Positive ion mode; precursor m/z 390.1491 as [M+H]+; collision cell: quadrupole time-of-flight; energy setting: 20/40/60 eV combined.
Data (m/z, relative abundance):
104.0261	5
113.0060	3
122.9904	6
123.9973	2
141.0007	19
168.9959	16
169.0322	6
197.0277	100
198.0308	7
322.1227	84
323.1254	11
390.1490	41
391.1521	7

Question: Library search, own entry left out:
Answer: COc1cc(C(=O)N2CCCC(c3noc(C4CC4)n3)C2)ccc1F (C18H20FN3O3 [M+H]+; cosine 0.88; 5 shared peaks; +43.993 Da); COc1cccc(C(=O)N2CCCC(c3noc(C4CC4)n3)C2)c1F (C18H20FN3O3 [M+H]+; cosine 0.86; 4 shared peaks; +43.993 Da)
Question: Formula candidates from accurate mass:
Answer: C15H26ClF2NO6 (+0.4 ppm), C19H23N3O4S (+2.3 ppm), C16H27N3O4S2 (-6.4 ppm), C19H26ClF2NOS (+6.8 ppm), C14H27ClF2N3O3P (-7.3 ppm); 110 CHNOPSFCl formulas within 10 ppm
Question: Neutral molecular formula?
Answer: C19H23N3O4S
Question: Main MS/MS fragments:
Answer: 322.1227 C15H20N3O3S+, 197.0277 C9H9O3S+, 168.9959 C7H5O3S+, 141.0007 C6H5O2S+, 122.9904 C6H3OS+
Question: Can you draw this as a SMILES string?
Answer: CCS(=O)(=O)c1cccc(C(=O)N2CCCC(c3noc(C4CC4)n3)C2)c1
